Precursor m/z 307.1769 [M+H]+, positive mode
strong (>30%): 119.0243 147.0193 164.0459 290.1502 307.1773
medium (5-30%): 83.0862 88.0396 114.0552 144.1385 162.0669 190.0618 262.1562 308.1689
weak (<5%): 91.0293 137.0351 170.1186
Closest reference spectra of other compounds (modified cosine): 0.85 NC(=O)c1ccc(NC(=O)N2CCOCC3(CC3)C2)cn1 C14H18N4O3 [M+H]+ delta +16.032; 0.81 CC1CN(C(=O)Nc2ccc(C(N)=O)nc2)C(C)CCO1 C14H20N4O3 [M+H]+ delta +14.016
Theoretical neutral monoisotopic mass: 306.1692
Give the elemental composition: C15H22N4O3
Which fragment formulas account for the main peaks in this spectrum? 290.1502 C15H20N3O3+; 262.1562 C14H20N3O2+; 164.0459 C7H6N3O2+; 147.0193 C7H3N2O2+; 119.0243 C6H3N2O+
SMILES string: CC(C)CC1COCCN1C(=O)Nc1ccc(C(N)=O)nc1
MS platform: Bruker timsTOF Pro 2
Collision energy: 20/40/60 eV combined
Collision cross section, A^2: 178.7
